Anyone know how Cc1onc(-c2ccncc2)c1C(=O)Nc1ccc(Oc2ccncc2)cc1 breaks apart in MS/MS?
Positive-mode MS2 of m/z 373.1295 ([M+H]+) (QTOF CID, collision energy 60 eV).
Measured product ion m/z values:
strong (>30%): 213.0663 79.0417 96.0448
medium (5-30%): 185.0713 171.0681 121.0400 143.0738 90.0343 117.0454 170.0601 157.0763 145.0399
weak (<5%): 119.0612 184.0640 209.0722 95.0603 130.0646 105.0451 117.0567 78.0338
Collision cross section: 200.5
